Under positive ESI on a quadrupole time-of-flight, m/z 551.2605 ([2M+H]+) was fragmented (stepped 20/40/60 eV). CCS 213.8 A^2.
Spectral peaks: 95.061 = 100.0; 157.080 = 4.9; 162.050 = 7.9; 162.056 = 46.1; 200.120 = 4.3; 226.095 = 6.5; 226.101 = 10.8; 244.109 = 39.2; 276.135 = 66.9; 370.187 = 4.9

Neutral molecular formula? C14H17N3O3. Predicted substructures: carboxylic acid; methoxy; aniline nitrogen; benzene ring; pyrazole. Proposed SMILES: COCc1cc(NCc2c[nH]nc2C)cc(C(=O)O)c1.
